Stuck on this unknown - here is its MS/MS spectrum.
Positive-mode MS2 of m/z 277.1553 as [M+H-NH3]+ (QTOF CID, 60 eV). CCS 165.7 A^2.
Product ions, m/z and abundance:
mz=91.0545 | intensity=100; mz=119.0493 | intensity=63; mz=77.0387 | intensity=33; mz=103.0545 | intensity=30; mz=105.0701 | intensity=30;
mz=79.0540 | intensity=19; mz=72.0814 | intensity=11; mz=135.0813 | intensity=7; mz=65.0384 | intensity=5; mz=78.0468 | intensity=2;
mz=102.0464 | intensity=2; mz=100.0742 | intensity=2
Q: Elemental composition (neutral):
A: C15H23N3O3
Q: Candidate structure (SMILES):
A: COCc1ccc(CNC(=O)NCC(C)(C)C(N)=O)cc1
